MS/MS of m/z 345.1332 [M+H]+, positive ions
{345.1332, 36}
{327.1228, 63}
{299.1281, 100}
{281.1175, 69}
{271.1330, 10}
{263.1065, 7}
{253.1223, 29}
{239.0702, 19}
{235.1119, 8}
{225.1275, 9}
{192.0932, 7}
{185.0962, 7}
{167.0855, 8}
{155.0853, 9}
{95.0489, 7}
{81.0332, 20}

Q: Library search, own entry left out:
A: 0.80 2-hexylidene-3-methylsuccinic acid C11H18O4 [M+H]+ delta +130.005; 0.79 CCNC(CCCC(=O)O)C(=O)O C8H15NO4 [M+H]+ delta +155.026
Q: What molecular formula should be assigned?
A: C19H20O6
Q: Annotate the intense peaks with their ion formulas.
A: 327.1228 C19H19O5+, 299.1281 C18H19O4+, 281.1175 C18H17O3+, 253.1223 C17H17O2+, 81.0332 C5H5O+
Q: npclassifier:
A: Terpenoids > Diterpenoids
Q: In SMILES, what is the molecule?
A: CC1C(O)C2OC(=O)C3=C2C(CCC3)C12CC(c1ccoc1)OC2=O
Q: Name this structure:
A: Teucrin A
Q: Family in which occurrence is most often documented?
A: Lamiaceae
Q: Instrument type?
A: Orbitrap ID-X
Q: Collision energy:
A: stepped or merged NCE 20/30/60
